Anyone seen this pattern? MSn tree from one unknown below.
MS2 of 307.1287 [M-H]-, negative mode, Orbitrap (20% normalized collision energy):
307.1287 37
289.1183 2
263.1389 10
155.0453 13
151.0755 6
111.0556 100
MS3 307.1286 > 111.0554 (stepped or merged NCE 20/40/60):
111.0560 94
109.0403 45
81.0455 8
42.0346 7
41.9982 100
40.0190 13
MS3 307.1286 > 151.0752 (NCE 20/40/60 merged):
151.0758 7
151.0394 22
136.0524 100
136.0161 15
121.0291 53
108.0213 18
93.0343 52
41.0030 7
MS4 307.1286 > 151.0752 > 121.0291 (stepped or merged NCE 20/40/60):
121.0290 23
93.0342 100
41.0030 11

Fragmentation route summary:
C15H19N2O5- -(C10H12O4)-> C5H7N2O-
Question: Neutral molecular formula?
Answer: C15H20N2O5
Question: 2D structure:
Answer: COc1cc(CN2CCNC(=O)C2CC(=O)O)cc(OC)c1
